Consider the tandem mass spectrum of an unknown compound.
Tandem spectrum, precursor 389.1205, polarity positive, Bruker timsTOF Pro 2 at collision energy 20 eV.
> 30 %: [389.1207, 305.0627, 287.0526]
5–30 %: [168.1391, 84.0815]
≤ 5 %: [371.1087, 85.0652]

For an [M+H]+ ion, the uncharged species has mass 389.1205 - 1.0073 = 388.1132 Da.
Taking C16H24N2O5S2 from the 163 candidates at 10 ppm (+1.4 ppm error, RDBE 6).
Top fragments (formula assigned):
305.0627 C11H17N2O4S2+, loss of C5H8O
287.0526 C11H15N2O3S2+, loss of C5H10O2
168.1391 C10H18NO+, loss of C6H7NO4S2
84.0815 C5H10N+, loss of C11H15NO5S2; tetrahydropyridinium (piperidine type)
Each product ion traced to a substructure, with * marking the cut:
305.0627 *N1CCC(NS(=O)(=O)c2c(C)csc2C(=O)O)CC1
168.1391 *C1CCN(C(=O)C(C)(C)C)CC1
84.0815 *C1CCN(*)CC1
Note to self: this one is Cc1csc(C(=O)O)c1S(=O)(=O)NC1CCN(C(=O)C(C)(C)C)CC1, C16H24N2O5S2.
